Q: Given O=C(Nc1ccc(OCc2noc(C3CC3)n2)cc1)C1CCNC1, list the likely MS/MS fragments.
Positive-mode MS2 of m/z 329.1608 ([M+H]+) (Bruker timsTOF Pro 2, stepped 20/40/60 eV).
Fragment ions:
68.0495[0.05] 69.0337[0.10] 70.0652[0.32] 98.0602[0.82] 108.0447[0.03] 121.0525[0.03] 122.0604[0.03] 123.0557[0.06] 147.0563[0.03] 164.0822[0.11] 177.0800[0.04] 187.0872[0.06] 213.1136[0.03] 230.0923[0.04] 232.1083[0.18] 243.1241[0.05] 244.1087[0.24] 261.1352[0.02] 300.1338[0.16] 329.1615[1.00]
